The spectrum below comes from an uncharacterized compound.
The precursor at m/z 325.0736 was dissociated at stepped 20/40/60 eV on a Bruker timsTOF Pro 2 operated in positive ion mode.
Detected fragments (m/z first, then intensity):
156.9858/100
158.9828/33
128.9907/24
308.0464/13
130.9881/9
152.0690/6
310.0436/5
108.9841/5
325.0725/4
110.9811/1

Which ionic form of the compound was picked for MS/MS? [M+H]+
From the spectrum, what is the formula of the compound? C13H13ClF4N2O
Molecular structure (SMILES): N1(C(=O)c2ccc(Cl)cc2F)CC(N)CCC1C(F)(F)F
